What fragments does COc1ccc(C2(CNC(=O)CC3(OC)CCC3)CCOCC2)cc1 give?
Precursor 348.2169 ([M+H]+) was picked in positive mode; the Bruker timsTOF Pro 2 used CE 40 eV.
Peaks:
pico m/z 69.0700, int. 12 (C5H9+)
pico m/z 95.0498, int. 10 (C6H7O+)
pico m/z 97.0654, int. 23 (C6H9O+)
pico m/z 109.0654, int. 15 (C7H9O+)
pico m/z 112.0765, int. 29 (C6H10NO+)
pico m/z 121.0655, int. 87 (C8H9O+)
pico m/z 135.0449, int. 44 (C8H7O2+)
pico m/z 144.0576, int. 35 (C10H8O+)
pico m/z 146.0730, int. 17 (C10H10O+)
pico m/z 158.0735, int. 20 (C11H10O+)
pico m/z 159.0811, int. 100 (C11H11O+)
pico m/z 161.0965, int. 39 (C11H13O+)
pico m/z 172.0887, int. 21 (C12H12O+)
pico m/z 175.1124, int. 15 (C12H15O+)
pico m/z 187.1123, int. 82 (C13H15O+)
pico m/z 248.1288, int. 22 (C14H18NO3+)
CCS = 187.0
